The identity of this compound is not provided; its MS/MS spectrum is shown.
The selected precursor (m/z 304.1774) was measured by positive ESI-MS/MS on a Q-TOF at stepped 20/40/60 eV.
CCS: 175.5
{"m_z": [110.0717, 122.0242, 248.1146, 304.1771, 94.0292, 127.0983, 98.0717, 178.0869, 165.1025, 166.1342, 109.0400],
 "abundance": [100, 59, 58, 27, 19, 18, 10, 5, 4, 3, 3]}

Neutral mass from [M+H]+: 304.1774 - 1.0073 = 303.1701 Da.
14 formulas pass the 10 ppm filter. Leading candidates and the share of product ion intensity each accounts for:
C15H21N5O2 +2.0 ppm, 100%
C13H26N3O3P -3.5 ppm, 77%
C10H22ClN9 +4.8 ppm, 100%
Tie-break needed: C15H21N5O2 = C10H22ClN9 on fragment coverage. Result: C15H21N5O2 (+2.0 ppm, RDBE 8).
Annotated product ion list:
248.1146 C11H14N5O2+, loss of butene (C4H8)
127.0983 C5H11N4+, loss of C10H11NO2
122.0242 C6H4NO2+, loss of C9H18N4
110.0717 C5H8N3+, loss of C10H14N2O2
94.0292 C5H4NO+, loss of C10H18N4O
Putative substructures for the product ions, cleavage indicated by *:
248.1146 *Oc1ncccc1C(=O)NCCc1nncn1C
127.0983 *NCCc1nncn1C
122.0242 *Oc1ncccc1C(*)=O
110.0717 *CCc1nncn1C
All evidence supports C15H21N5O2 with the connectivity CC(C)COc1ncccc1C(=O)NCCc1nncn1C.
